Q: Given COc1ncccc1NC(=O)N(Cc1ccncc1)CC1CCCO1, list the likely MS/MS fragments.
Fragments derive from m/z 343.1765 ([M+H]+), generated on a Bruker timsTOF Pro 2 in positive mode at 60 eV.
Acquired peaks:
# 0-5%
120.068 [C7H8N2+]
# 5-30%
68.050 [C4H6N+]; 79.042 [C5H5N+]; 92.050 [C6H6N+]; 104.050 [C7H6N+]; 108.068 [C6H8N2+]; 110.048 [C5H6N2O+]; 119.061 [C7H7N2+]; 135.056 [C7H7N2O+]; 136.027 [C6H4N2O2+]
# 30-100%
71.050 [C4H7O+]; 80.050 [C5H6N+]; 93.058 [C6H7N+]; 94.065 [C6H8N+]; 107.061 [C6H7N2+]; 121.076 [C7H9N2+]
CCS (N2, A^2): 188.0
